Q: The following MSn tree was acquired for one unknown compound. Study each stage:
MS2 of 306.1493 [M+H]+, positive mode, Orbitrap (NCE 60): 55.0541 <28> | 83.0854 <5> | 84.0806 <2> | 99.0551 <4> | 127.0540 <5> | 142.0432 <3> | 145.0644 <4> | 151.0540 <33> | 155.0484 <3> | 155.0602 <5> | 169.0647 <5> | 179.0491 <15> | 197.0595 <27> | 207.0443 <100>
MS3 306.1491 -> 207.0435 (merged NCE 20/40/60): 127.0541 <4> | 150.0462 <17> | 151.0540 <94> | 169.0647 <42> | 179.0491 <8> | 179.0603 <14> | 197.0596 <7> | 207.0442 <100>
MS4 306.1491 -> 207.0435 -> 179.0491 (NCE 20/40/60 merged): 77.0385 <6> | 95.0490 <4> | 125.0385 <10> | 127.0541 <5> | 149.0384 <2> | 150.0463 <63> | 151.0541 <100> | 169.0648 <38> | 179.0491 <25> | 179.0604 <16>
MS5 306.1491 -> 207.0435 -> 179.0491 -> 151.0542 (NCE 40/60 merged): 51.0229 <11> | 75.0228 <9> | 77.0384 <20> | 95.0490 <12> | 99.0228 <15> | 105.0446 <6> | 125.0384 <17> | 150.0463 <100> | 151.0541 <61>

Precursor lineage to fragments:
C20H20NO2+ -(C6H13N)-> C14H7O2+ -(CO)-> C13H7O+ -(CO)-> C12H7+
Formula: C20H19NO2
Smiles: CC1CCN(C(=O)c2ccc3c(c2)C(=O)c2ccccc2-3)CC1
